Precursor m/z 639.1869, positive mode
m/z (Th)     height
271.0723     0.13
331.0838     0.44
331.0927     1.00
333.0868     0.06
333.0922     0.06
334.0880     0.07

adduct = [2M+Na]+
formula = C15H17FN2O2S
instrument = Bruker timsTOF Pro 2
collision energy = 20/40/60 eV combined
ccs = 235.0
